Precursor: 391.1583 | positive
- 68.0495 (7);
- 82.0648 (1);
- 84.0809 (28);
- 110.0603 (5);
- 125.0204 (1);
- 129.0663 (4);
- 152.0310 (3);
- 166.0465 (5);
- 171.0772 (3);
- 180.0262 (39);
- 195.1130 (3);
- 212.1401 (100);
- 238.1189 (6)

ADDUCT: [M+H]+
CANDIDATE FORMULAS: C19H20F2N4O3 (+1.7 ppm), C15H25F3O8 (+2.2 ppm), C11H24F2N6O5S (+3.4 ppm); 124 CHNOPSFCl formulas within 10 ppm
FORMULA: C19H20F2N4O3
FRAGMENTS: 238.1189 C11H16N3O3+, 180.0262 C9H4F2NO+, 152.0310 C8H4F2N+, 129.0663 C5H9N2O2+, 110.0603 C6H8NO+, 84.0809 C5H10N+, 68.0495 C4H6N+
DIAGNOSTIC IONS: 84.0809 = tetrahydropyridinium (piperidine type)
SMILES: N1(C2CCN(C(=O)c3cc4c(F)c(F)ccc4[nH]3)CC2)C(=O)OC2CNCC21
INSTRUMENT: Bruker timsTOF Pro 2
COLLISION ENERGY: 40 eV
CCS: 189.3
